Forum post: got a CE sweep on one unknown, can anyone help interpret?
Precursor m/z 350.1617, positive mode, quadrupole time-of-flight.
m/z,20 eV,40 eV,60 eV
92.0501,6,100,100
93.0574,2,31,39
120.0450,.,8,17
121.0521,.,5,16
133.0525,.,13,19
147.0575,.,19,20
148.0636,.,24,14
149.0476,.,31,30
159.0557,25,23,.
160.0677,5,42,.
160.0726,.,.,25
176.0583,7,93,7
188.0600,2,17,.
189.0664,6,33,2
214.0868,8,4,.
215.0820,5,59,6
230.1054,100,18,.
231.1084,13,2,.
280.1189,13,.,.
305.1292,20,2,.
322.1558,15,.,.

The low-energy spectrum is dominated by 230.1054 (C11H12N5O+), the high-energy spectrum by 92.0501 (C6H6N+).
Ion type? [M+H]+
Major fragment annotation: 280.1189 C15H14N5O+; 230.1054 C11H12N5O+; 133.0525 C6H5N4+; 121.0521 C5H5N4+; 120.0450 C7H6NO+; 93.0574 C6H7N+; 92.0501 C6H6N+
Q: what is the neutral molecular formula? C19H19N5O2
Tentative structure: c1ccc2c(c1)OC(CC)CN2C(=O)c1cn(Cc2ccccn2)nn1
Name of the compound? 2-ethyl-4-{1-[(pyridin-2-yl)methyl]-1H-1,2,3-triazole-4-carbonyl}-3,4-dihydro-2H-1,4-benzoxazine
